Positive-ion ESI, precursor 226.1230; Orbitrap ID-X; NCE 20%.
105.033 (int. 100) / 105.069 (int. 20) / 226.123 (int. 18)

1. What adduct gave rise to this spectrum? [M+H]+
2. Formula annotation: C15H15NO
3. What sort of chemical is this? Benzenoids > Benzene and substituted derivatives
4. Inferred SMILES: O=C(NCCc1ccccc1)c1ccccc1
5. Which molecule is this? N-phenethylbenzamide
